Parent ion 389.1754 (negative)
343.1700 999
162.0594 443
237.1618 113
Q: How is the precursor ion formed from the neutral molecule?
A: [M+HCOO]-
Q: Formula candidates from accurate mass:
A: C16H28N2O4S (+0.6 ppm), C14H30F2N2OS2 (+1.3 ppm), C13H26F2N2O6 (+3.8 ppm), C14H31ClFN2O2P (-6.9 ppm); 49 CHNOPSFCl formulas within 10 ppm
Q: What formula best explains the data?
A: C16H28N2O4S
Q: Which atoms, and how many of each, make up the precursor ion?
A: C17H29N2O6S-
Q: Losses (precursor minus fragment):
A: CH2O2 (formic acid from the adduct) to 343.1700
Q: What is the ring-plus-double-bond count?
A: 4
Q: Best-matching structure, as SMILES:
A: CC1CN(C(=O)NC2CCOC3(CCCC3)C2)CC(C)S1(=O)=O
Q: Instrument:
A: Bruker timsTOF Pro 2
Q: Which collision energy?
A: 20 eV
Q: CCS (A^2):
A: 195.0
